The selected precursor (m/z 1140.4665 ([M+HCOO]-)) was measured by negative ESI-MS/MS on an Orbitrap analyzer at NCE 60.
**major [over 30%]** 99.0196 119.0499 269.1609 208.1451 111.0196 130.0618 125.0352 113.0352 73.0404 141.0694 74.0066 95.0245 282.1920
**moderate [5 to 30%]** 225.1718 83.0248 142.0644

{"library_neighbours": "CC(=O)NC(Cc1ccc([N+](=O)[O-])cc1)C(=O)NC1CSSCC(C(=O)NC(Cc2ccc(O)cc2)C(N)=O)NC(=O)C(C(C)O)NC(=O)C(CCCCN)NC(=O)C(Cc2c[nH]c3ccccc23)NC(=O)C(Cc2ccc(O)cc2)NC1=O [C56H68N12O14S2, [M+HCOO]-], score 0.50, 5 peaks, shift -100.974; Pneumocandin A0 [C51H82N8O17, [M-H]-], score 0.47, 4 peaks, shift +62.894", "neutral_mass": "1095.4670", "formula": "C54H69N11O10S2", "class": "Organic acids and derivatives > Carboxylic acids and derivatives > Amino acids, peptides, and analogues", "smiles": "CC(C)C1NC(=O)C(CCCCN)NC(=O)C(Cc2c[nH]c3ccccc23)NC(=O)C(Cc2ccc(O)cc2)NC(=O)C(NC(=O)C(N)Cc2ccc3ccccc3c2)CSSCC(C(=O)NC(C(N)=O)C(C)O)NC1=O", "name": "Lanreotide"}
